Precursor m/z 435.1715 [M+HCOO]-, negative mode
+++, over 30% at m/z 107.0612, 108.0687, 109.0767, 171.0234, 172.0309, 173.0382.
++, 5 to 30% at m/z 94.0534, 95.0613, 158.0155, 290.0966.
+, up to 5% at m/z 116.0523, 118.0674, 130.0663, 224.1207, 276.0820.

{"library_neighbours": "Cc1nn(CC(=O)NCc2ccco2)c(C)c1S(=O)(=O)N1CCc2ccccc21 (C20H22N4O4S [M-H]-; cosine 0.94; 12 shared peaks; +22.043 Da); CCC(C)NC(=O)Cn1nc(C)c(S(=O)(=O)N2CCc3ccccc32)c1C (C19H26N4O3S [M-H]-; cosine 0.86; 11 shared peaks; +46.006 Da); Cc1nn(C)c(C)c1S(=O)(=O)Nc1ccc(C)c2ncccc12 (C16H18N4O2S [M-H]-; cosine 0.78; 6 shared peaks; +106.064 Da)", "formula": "C19H26N4O3S", "groups": "amide, aniline nitrogen, sulfonamide, benzene ring, pyrazole", "smiles": "Cc1nn(CC(=O)NC(C)(C)C)c(C)c1S(=O)(=O)N1CCc2ccccc21", "instrument": "Bruker timsTOF Pro 2", "collision_energy": "60 eV", "ccs": "199.2"}
